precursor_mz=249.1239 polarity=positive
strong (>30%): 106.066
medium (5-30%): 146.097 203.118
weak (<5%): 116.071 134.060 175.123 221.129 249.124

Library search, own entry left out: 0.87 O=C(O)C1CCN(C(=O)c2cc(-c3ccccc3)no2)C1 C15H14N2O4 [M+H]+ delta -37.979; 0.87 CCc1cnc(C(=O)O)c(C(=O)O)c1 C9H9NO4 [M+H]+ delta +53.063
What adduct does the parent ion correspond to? [M+H]+
Mass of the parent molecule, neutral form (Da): 248.1161
Formulas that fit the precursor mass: C13H16N2O3 (+2.1 ppm), C8H16F4N2O2 (+7.4 ppm), C13H19ClF2 (+9.2 ppm); 11 CHNOPSFCl formulas within 10 ppm
Give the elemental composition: C13H16N2O3
Calculated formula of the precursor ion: C13H17N2O3+
Top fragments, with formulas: 203.118 C12H15N2O+; 175.123 C11H15N2+; 146.097 C10H12N+; 106.066 C7H8N+
What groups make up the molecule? carboxylic acid, lactam, tertiary amine, benzene ring
Structural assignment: c12ccccc1NC(=O)CN(C(CC)C(=O)O)C2
Instrument: Bruker timsTOF Pro 2
CE: 20 eV
Collision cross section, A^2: 154.9
